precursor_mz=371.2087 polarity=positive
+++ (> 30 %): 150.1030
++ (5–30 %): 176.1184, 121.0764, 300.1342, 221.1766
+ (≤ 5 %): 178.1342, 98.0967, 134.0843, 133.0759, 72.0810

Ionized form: [M+H]+. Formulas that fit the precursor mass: C11H28FN8O3P (+2.2 ppm), C20H26N4O3 (+2.5 ppm), C14H27N8O2P (+5.3 ppm), C13H23FN10O2 (+6.7 ppm), C15H24F2N8O (-7.3 ppm); 55 CHNOPSFCl formulas within 10 ppm. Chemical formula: C20H26N4O3. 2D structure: CCN1CCN(c2cc(CNC(=O)c3cc(OC)ccc3O)ccn2)CC1. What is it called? N-{[2-(4-ethylpiperazin-1-yl)pyridin-4-yl]methyl}-2-hydroxy-5-methoxybenzamide. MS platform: Bruker timsTOF Pro 2. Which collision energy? 40 eV. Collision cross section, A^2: 195.5.
